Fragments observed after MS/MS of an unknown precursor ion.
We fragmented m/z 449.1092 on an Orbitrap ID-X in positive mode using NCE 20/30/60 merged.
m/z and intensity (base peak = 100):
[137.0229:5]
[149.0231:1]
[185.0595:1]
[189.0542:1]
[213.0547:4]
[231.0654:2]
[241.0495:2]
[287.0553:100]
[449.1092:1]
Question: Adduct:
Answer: [M]+
Question: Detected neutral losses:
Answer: C6H10O5 (an anhydrohexose) to 287.0553
Question: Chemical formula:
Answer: C21H21O11+
Question: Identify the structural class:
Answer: Flavonoids / Flavonoid glycosides
Question: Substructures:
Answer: phenol; alcohol; glycoside; benzene ring
Question: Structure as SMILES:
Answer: OCC1OC(Oc2cc3c(O)cc(O)cc3[o+]c2-c2ccc(O)c(O)c2)C(O)C(O)C1O
